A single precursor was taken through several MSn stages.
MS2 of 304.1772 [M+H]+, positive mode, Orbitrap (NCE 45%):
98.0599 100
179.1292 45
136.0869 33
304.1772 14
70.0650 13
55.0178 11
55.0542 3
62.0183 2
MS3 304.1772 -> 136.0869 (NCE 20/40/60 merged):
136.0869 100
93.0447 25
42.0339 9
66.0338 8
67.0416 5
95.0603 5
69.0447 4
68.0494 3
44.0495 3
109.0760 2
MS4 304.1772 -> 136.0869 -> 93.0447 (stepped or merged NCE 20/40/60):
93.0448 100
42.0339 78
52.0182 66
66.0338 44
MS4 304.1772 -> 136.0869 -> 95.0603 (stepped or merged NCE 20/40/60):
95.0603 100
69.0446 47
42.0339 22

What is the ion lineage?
C15H22N5O2+ -(C8H12N2O2)-> C7H10N3+ -(C2H5N)-> C5H5N2+
C15H22N5O2+ -(C8H12N2O2)-> C7H10N3+ -(C2H3N)-> C5H7N2+
formula: C15H21N5O2
smiles: Cc1nccc(N2CCN(C(=O)C3CCCC(=O)N3)CC2)n1
